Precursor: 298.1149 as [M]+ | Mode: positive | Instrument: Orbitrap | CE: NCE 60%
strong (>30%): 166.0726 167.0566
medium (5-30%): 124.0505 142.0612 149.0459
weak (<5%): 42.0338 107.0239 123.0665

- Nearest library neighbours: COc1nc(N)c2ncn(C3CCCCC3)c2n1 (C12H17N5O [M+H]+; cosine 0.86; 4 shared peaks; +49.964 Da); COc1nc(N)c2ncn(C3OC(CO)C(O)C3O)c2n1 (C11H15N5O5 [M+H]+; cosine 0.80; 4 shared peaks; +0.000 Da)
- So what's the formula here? C11H16N5O5+
- What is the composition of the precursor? C11H16N5O5+
- Assign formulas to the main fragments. 166.0726 C6H8N5O+; 149.0459 C6H5N4O+
- Class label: Nucleosides, nucleotides, and analogues > Purine nucleosides
- Name: 2-amino-9-[(2R,3R,4S,5R)-3,4-dihydroxy-5-(hydroxymethyl)oxolan-2-yl]-7-methyl-6-oxo-1H-purin-7-ium-1-ide
- Predicted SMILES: Cn1c[n+](C2OC(CO)C(O)C2O)c2[nH]c(N)nc(=O)c21
